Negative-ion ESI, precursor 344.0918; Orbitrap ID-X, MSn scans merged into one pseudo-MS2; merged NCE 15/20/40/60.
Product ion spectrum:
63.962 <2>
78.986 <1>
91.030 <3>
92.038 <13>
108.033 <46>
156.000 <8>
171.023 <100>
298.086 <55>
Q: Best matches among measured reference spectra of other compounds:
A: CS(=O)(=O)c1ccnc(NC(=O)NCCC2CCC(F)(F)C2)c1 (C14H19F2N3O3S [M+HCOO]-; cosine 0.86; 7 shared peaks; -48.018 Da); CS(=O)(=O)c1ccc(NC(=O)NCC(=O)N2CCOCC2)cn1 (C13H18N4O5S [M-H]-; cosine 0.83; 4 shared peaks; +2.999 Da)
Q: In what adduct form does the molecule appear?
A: [M+HCOO]-
Q: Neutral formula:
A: C12H17N3O4S
Q: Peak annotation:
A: 298.086 C12H16N3O4S-; 171.023 C6H7N2O2S-; 156.000 C5H4N2O2S-; 108.033 C5H4N2O-; 92.038 C5H4N2-
Q: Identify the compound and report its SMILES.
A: CS(=O)(=O)c1ccc(NC(=O)NC2CCOCC2)cn1
Q: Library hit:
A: 3-(6-methanesulfonylpyridin-3-yl)-1-(oxan-4-yl)urea
